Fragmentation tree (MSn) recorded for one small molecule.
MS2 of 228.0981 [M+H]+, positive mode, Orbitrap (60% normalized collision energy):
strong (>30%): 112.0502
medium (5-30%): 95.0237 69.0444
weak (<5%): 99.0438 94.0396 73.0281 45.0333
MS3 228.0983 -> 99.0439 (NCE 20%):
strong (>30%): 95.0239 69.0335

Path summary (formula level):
C9H14N3O4+ -(C4H7N3O2)-> C5H7O2+
formula: C9H13N3O4
smiles: Nc1ccn(C2CC(O)C(CO)O2)c(=O)n1
